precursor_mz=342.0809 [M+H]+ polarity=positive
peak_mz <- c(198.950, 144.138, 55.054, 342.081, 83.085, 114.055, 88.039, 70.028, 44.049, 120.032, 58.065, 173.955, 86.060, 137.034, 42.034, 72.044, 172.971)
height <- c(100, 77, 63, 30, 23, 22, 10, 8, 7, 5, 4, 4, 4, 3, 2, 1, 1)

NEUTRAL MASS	341.0739
FORMULA	C14H20BrN3O2
PRECURSOR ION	C14H21BrN3O2+
FRAGMENTS	198.950 C6H4BrN2O+; 144.138 C8H18NO+; 55.054 C4H7+
SMILES	N(C(=O)N1CCOCC1CC(C)C)c1ccncc1Br
INSTRUMENT	Orbitrap ID-X
COLLISION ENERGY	merged NCE 20/30/60
